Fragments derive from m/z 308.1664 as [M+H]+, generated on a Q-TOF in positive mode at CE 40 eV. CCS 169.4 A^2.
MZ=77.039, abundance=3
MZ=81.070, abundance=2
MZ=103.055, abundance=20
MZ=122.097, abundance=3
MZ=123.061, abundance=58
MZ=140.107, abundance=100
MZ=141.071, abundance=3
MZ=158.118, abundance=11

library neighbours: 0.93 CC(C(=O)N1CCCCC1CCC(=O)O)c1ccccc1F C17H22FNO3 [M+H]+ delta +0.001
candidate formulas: C17H22FNO3 (+2.4 ppm), C10H19F2N7O2 (+7.5 ppm), C12H25N3O4S (+8.3 ppm), C12H20F3N5O (-9.3 ppm); 21 CHNOPSFCl formulas within 10 ppm
formula: C17H22FNO3
groups: carboxylic acid, amide, benzene ring, piperidine, aryl fluoride
smiles: CC(C(=O)N1CCCCC1CCC(=O)O)c1cccc(F)c1
name: 3-{1-[2-(3-fluorophenyl)propanoyl]piperidin-2-yl}propanoic acid
